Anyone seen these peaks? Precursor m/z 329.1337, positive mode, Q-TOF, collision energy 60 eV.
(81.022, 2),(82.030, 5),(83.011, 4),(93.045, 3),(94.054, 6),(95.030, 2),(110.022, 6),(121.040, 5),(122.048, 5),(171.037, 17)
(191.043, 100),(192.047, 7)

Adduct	[M+H]+
Candidate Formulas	C13H15F3N6O (+1.5 ppm), C26H16 (+3.7 ppm), C18H20N2O2S (+5.7 ppm); 58 CHNOPSFCl formulas within 10 ppm
Formula	C13H15F3N6O
Groups	amide, pyrazole, trifluoromethyl
Smiles	Cc1nn(CC(F)(F)F)cc1C(=O)Nc1nnc(C)n1C1CC1
